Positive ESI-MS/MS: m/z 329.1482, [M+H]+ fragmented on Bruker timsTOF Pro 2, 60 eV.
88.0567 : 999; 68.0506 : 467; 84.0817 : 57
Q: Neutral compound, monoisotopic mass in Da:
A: 328.1399
Q: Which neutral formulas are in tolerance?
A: C11H25FN4O2S2 (+1.9 ppm), C11H25N2O7P (+3.0 ppm), C16H19F3N2O2 (+3.2 ppm), C11H26ClN4O3P (-6.6 ppm); 49 CHNOPSFCl formulas within 10 ppm
Q: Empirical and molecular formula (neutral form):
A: C16H19F3N2O2
Q: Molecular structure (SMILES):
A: C1(Oc2ccc(F)cc2F)CCN(C(=O)C2CC(F)CN2)CC1
Q: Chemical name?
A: 4-(2,4-difluorophenoxy)-1-[(2R,4S)-4-fluoropyrrolidine-2-carbonyl]piperidine
